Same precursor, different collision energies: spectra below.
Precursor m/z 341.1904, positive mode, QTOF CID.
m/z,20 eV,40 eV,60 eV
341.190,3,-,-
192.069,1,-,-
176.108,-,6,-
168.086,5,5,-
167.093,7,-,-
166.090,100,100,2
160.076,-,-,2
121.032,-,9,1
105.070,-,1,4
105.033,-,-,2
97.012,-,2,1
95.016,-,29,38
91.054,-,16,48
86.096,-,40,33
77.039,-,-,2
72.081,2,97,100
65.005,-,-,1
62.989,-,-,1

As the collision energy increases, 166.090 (C6H16NO2S+) gives way to 72.081 (C4H10N+) as the dominant ion.
{"adduct": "[M+H]+", "fragments": "166.090 C6H16NO2S+; 95.016 C2H7O2S+; 86.096 C5H12N+; 72.081 C4H10N+", "formula": "C17H28N2O3S", "name": "3-ethyl-3-(1-methanesulfonylpropan-2-yl)-1-(2-methyl-2-phenylpropyl)urea", "smiles": "CCN(C(=O)NCC(C)(C)c1ccccc1)C(C)CS(C)(=O)=O"}
